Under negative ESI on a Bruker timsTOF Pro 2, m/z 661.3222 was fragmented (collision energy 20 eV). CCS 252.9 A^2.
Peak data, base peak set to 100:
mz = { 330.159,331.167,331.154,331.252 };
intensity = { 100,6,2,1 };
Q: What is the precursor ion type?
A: [2M-H]-
Q: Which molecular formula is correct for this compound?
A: C16H21N5O3
Q: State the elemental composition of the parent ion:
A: C32H41N10O6-
